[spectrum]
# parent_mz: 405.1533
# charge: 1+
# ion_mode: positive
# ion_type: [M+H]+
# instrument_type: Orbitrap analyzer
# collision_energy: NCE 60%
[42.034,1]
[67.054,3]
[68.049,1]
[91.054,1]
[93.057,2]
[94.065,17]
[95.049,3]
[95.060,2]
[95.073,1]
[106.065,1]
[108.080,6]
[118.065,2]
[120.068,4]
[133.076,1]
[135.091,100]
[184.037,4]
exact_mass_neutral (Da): 404.1460. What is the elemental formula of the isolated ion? C20H20F3N4O2+. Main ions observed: 135.091 C8H11N2+, 108.080 C7H10N+, 94.065 C6H8N+. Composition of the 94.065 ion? C6H8N+. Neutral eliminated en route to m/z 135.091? C12H9F3N2O2. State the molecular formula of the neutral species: C20H19F3N4O2. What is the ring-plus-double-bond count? 12. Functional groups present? amide; benzene ring; pyrazole; trifluoromethyl. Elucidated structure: Cc1oc(-c2cccc(C(F)(F)F)c2)nc1C(=O)NC1CCCc2nn(C)cc21.
